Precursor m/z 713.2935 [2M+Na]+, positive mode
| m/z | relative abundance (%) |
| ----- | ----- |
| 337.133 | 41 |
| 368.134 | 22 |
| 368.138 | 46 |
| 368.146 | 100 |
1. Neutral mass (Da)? 345.1511
2. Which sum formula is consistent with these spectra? C18H23N3O2S
3. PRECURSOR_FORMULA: C36H46N6NaO4S2+
4. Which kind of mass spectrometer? Bruker timsTOF Pro 2
5. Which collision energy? stepped 20/40/60 eV
6. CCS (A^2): 256.8
